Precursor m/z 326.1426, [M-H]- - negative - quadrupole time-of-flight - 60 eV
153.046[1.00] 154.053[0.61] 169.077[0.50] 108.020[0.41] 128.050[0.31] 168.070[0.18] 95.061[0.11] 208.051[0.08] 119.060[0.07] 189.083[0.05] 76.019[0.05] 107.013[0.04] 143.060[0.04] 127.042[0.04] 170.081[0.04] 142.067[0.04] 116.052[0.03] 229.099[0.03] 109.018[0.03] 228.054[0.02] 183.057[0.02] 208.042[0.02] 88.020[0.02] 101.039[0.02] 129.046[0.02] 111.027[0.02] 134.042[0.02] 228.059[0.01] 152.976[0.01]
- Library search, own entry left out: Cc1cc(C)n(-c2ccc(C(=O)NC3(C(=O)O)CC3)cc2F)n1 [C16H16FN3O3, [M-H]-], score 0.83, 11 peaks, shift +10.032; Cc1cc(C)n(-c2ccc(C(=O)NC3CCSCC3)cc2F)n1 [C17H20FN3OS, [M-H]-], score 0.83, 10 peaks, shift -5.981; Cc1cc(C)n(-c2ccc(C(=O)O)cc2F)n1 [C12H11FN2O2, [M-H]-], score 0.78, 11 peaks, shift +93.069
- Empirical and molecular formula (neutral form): C17H18FN5O
- Assigned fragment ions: 189.083 C11H10FN2-, 169.077 C11H9N2-, 153.046 C10H5N2-, 108.020 C4H2N3O-, 107.013 C4HN3O-, 95.061 C5H7N2-, 76.019 C5H2N-
- Moieties: amide, benzene ring, pyrazole, aryl fluoride
- Which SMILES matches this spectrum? CCn1cc(NC(=O)c2ccc(-n3nc(C)cc3C)c(F)c2)cn1
